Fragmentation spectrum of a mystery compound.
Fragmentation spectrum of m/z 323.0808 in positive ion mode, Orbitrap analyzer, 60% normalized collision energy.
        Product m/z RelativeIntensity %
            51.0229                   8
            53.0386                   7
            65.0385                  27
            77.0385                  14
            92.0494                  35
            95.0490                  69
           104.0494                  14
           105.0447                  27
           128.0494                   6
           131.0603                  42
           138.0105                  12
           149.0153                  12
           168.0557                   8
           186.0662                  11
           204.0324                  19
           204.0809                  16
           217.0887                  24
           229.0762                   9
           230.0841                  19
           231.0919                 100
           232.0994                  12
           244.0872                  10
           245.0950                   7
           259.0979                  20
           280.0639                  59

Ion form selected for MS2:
[M+H]+
Mass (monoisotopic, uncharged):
322.0734
Elemental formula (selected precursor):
C16H12ClN6+
Which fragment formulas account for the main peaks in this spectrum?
128.0494 C9H6N+, 77.0385 C6H5+
Structurally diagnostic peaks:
77.0385 = phenyl
Top-ranked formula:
C16H11ClN6
Resolved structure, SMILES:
Clc1ccccc1-c1[nH]ncc1-c1nnnn1-c1ccccc1
